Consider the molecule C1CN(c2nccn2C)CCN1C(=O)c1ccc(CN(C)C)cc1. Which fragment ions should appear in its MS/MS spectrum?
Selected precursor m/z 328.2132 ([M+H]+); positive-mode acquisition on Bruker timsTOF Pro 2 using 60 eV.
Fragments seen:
BIG PEAKS (over 30%): m/z 77.0390, 105.0342
MID-SIZE PEAKS (5 to 30%): m/z 91.0560, 103.0547, 110.0708, 117.0589, 122.0711, 134.0969
Ion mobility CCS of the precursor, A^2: 183.2
